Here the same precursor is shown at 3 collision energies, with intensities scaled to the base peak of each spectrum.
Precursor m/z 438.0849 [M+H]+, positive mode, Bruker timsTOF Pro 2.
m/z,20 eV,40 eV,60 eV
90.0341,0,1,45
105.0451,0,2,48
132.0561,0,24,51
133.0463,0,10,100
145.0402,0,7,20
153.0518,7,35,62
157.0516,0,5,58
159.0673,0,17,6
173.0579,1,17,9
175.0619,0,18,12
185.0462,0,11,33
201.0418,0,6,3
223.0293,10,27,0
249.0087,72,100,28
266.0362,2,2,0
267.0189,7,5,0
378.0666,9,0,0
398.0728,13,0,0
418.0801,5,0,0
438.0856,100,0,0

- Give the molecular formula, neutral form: C18H14F3N5O3S
- Structure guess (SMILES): O=C(NCCc1ccc(C(F)(F)F)cc1)c1nc2n(n1)-c1ccccc1S(=O)(=O)N2
